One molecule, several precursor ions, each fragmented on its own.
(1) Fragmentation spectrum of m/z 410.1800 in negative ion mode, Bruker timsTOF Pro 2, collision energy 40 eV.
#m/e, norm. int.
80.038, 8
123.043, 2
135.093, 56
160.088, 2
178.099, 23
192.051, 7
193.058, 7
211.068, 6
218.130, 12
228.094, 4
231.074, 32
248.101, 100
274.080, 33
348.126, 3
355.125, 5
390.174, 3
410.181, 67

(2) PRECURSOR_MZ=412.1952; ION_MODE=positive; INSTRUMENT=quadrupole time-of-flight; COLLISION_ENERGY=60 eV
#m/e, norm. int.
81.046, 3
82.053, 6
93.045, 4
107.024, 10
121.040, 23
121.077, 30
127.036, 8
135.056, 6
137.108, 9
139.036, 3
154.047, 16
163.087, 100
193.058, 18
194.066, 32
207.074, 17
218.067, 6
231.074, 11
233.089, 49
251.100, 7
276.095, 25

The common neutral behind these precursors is 411.1873 from 410.1800 as [M-H]-, 411.1879 from 412.1952 as [M+H]+.
{"formula": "C22H23F2N5O", "fragments": "from the [M-H]- precursor, 274.080 C14H10F2N3O-; 248.101 C13H12F2N3-; 231.074 C13H9F2N2-; 178.099 C9H12N3O-; 135.093 C8H11N2-", "smiles": "CC1CCCc2ncc(C(=O)NC3CCc4nc(-c5ccc(F)cc5F)cn4C3)n21"}
